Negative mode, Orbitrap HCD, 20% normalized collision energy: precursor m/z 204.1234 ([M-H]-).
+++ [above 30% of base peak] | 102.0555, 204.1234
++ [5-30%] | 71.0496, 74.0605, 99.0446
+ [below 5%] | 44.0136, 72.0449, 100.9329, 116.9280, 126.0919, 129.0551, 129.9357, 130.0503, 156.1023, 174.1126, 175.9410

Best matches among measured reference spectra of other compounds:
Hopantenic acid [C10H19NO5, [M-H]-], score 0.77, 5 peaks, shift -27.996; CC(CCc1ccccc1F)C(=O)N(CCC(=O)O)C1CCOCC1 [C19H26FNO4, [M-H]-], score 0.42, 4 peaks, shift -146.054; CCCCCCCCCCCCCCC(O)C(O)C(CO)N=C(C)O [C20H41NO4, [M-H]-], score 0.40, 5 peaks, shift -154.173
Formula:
C9H19NO4
Elemental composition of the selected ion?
C9H18NO4-
Top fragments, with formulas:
102.0555 C4H8NO2-; 74.0605 C3H8NO-; 71.0496 C4H7O-
SMILES:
CC(C)(CO)C(O)C(=O)NCCCO
